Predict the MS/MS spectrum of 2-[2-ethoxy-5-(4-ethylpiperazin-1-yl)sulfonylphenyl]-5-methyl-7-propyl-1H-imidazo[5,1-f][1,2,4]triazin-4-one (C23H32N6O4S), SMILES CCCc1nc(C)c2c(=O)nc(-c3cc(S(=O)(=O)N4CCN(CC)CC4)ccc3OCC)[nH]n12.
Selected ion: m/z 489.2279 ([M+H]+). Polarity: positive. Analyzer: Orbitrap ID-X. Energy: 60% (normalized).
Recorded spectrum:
(58.065 : 8) "C3H8N+"
(70.065 : 5) "C4H8N+"
(72.081 : 25) "C4H10N+"
(98.084 : 3) "C5H10N2+"
(99.092 : 5) "C5H11N2+"
(113.107 : 5) "C6H13N2+"
(123.091 : 3)
(151.087 : 3)
(169.097 : 100)
(284.127 : 7)
(299.114 : 8)
(312.158 : 15)
